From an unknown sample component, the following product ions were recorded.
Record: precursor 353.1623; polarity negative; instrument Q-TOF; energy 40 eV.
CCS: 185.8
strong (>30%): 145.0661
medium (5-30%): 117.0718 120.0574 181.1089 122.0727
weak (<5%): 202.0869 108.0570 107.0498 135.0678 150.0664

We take [M-H]-, so the intact neutral weighs 353.1623 + 1.0073 = 354.1696 Da.
Of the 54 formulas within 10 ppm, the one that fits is C19H22N4O3 (+1.1 ppm, RDBE 11).
Explaining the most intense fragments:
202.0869 C12H12NO2-, loss of C7H9N3O
181.1089 C8H13N4O-, loss of C11H8O2
145.0661 C10H9O-, loss of C9H12N4O2
122.0727 C6H8N3-, loss of C13H13NO3
120.0574 C6H6N3-, loss of C13H15NO3
117.0718 C9H9-, loss of C10H12N4O3
Cleavage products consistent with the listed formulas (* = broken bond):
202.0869 *N(C)C(=O)c1oc2ccccc2c1CC
181.1089 *N(C)CC1OCCC1c1ncn[nH]1
145.0661 *c1oc2ccccc2c1CC
The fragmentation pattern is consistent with CCc1c(C(=O)N(C)CC2OCCC2c2ncn[nH]2)oc2ccccc12, formula C19H22N4O3.
